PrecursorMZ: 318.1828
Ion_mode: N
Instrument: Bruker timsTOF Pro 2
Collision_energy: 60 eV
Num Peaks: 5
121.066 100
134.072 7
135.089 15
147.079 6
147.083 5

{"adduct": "[M-H]-", "candidate_formulas": "C17H25N3O3 (+1.5 ppm), C15H30NO4P (-3.7 ppm), C14H29N3O3S (-9.0 ppm); 17 CHNOPSFCl formulas within 10 ppm", "formula": "C17H25N3O3", "fragments": "147.083 C10H11O-; 134.072 C7H8N3-; 121.066 C8H9O-", "smiles": "Cc1cc(CCNC(=O)N2CC(=O)N(C)C(C)C2)cc(C)c1O"}
